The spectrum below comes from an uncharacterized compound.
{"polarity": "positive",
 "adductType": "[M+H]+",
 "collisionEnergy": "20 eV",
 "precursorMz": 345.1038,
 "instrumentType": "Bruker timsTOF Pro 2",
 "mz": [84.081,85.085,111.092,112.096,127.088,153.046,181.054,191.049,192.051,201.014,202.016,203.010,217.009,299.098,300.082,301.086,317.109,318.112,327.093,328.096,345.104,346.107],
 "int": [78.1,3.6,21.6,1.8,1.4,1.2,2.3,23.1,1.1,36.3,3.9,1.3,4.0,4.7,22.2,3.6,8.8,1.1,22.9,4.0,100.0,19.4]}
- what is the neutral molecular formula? C15H21ClN2O3S
- Any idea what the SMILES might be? O=S(=O)(NC1CCCCNC1=O)c1cc(C(C)C)ccc1Cl
- Compound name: 2-chloro-N-(2-oxoazepan-3-yl)-5-(propan-2-yl)benzene-1-sulfonamide
